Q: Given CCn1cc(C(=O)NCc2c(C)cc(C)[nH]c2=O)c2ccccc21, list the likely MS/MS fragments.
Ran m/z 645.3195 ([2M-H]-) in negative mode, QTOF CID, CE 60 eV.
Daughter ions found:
STRONG (30-100%): [187.0887]
MEDIUM (5-30%): [134.0599, 122.0618]
WEAK (0-5%): [144.0823]
CCS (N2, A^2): 243.5
